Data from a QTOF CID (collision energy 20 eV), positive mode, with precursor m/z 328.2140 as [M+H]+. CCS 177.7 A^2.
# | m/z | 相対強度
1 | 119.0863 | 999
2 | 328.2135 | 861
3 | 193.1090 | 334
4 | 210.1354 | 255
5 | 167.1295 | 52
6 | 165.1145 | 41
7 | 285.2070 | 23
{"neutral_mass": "327.2059", "precursor_ion": "C18H26N5O+", "fragments": "210.1354 C9H16N5O+, 193.1090 C9H13N4O+, 167.1295 C8H15N4+, 165.1145 C8H13N4+, 119.0863 C9H11+", "formula": "C18H25N5O", "smiles": "C1CN(C(=O)NCc2ccc(C)cc2C)CCC1c1nncn1C", "name": "N-[(2,4-dimethylphenyl)methyl]-4-(4-methyl-4H-1,2,4-triazol-3-yl)piperidine-1-carboxamide"}
